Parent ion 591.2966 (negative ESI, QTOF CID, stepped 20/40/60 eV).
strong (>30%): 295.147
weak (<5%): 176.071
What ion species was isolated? [2M-H]-. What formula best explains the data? C18H20N2O2. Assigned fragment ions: 295.147 C18H19N2O2-. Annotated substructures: amide, phenol, aniline nitrogen, benzene ring, piperazine. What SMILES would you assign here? Cc1cc(O)cc(C(=O)N2CCN(c3ccccc3)CC2)c1.
